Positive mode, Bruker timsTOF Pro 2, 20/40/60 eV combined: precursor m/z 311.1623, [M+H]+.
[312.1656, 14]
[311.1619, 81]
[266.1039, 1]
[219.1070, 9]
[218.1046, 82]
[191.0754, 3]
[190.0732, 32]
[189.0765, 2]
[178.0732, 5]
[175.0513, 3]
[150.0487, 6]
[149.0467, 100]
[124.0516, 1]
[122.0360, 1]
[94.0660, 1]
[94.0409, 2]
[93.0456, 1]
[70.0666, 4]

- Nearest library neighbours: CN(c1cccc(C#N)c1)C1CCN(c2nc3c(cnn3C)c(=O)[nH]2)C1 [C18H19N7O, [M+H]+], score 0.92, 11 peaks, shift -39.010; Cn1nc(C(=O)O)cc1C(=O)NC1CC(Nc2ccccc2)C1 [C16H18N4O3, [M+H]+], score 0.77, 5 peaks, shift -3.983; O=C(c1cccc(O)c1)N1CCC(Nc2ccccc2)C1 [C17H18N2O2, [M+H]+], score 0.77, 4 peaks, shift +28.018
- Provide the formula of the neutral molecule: C16H18N6O
- Please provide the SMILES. C1CC(Nc2ccccc2)CN1c1nc2c(cnn2C)c(=O)[nH]1
